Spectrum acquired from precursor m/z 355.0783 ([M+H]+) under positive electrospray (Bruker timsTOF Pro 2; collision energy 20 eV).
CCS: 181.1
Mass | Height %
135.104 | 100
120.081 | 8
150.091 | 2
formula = C15H18N2O4S2
smiles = CCc1cccc(C)c1NS(=O)(=O)c1cccc(S(N)(=O)=O)c1
